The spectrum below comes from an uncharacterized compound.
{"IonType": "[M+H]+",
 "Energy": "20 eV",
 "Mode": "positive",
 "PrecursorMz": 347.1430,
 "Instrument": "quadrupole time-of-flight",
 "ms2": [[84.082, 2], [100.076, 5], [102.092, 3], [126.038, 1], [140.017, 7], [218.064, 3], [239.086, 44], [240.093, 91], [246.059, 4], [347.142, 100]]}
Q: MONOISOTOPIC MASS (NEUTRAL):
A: 346.1351
Q: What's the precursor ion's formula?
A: C18H23N2O3S+
Q: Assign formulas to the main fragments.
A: 246.059 C13H12NO2S+, 240.093 C11H16N2O2S+, 239.086 C11H15N2O2S+, 140.017 C6H6NOS+, 100.076 C5H10NO+
Q: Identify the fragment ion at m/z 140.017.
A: C6H6NOS+
Q: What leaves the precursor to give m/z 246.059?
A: C5H11NO
Q: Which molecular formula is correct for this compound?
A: C18H22N2O3S
Q: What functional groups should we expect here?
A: amide; alcohol; benzene ring; thiazole
Q: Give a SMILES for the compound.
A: n1c(CC(=O)N2CC(O)(CC)C2)csc1COc1ccc(C)cc1
